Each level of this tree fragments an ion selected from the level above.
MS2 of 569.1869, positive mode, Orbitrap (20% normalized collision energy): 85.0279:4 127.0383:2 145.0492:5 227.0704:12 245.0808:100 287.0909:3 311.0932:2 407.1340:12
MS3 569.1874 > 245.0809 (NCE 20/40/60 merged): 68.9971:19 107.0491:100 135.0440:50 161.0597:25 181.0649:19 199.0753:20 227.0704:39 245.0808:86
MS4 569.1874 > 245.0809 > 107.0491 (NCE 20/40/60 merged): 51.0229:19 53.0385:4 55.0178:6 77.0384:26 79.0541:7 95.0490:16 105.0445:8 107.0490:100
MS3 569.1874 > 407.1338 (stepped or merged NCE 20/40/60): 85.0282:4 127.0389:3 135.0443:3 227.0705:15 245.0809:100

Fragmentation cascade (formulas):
C26H33O14+ -(C12H20O10)-> C14H13O4+ -(C7H6O3)-> C7H7O+
C26H33O14+ -(C6H10O5)-> C20H23O9+
1. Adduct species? [M+H]+
2. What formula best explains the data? C26H32O14
3. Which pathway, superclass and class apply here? Shikimates and Phenylpropanoids > Stilbenoids
4. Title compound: Mulberroside A
5. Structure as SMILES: OCC1OC(Oc2cc(O)cc(C=Cc3ccc(OC4OC(CO)C(O)C(O)C4O)cc3O)c2)C(O)C(O)C1O
6. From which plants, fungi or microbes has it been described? Morus alba, Morus nigra, Morus lhou
